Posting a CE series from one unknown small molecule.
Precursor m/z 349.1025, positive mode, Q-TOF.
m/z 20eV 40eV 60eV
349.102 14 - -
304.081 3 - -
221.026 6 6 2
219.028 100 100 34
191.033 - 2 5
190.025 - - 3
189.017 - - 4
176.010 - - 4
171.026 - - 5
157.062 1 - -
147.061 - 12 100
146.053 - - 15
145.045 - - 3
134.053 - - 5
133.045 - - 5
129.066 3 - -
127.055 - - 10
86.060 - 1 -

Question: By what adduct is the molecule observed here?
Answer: [M+H]+
Question: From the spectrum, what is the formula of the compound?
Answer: C17H17FN2O3S
Question: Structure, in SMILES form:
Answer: Cc1sc(C(=O)N2CCOC(C(N)=O)C2)cc1-c1ccc(F)cc1
